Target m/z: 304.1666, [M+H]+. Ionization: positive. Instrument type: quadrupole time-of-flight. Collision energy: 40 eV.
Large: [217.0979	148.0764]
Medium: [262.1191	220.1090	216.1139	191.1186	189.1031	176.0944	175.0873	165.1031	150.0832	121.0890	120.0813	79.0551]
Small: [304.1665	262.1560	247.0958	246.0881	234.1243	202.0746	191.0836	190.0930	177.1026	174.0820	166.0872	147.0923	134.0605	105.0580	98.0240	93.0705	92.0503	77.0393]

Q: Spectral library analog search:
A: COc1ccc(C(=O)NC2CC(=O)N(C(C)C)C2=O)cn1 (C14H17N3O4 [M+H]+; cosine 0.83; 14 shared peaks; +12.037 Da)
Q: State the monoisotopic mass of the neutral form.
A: 303.1583
Q: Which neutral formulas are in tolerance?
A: C16H21N3O3 (+3.4 ppm), C12H25F3NO2P (+6.0 ppm), C9H18FN9O2 (+8.5 ppm); 22 CHNOPSFCl formulas within 10 ppm
Q: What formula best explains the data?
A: C16H21N3O3
Q: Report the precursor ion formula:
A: C16H22N3O3+
Q: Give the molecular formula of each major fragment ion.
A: 217.0979 C12H13N2O2+, 191.1186 C11H15N2O+, 165.1031 C9H13N2O+, 148.0764 C9H10NO+, 120.0813 C8H10N+
Q: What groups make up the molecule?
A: amide; imide; pyridine
Q: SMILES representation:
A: CC(C)c1ccc(C(=O)NC2CC(=O)N(C(C)C)C2=O)cn1
